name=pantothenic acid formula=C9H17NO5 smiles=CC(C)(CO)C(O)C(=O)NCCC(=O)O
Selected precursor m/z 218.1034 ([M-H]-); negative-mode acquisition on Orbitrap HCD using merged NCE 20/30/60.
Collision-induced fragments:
strong (>30%) at m/z 88.040 [C3H6NO2-] / 146.082 [C6H12NO3-] / 218.103 [C9H16NO5-].
medium (5-30%) at m/z 41.998 [CNO-] / 44.014 [CH2NO-] / 71.013 [C3H3O2-] / 71.050 [C4H7O-] / 99.045 [C5H7O2-].
weak (<5%) at m/z 116.071 [C5H10NO2-].
